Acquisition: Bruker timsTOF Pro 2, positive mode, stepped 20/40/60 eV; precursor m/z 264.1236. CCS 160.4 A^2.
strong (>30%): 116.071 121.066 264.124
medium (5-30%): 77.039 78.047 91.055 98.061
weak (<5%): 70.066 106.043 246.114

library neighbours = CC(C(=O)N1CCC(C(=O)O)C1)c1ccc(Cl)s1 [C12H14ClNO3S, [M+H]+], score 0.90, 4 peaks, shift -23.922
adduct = [M+H]+
formula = C14H17NO4
fragments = 121.066 C8H9O+, 116.071 C5H10NO2+, 98.061 C5H8NO+, 91.055 C7H7+, 78.047 C6H6+, 77.039 C6H5+
groups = carboxylic acid, amide, methoxy, benzene ring, pyrrolidine
smiles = c1(OC)ccc(CC(=O)N2CCC(C(=O)O)C2)cc1
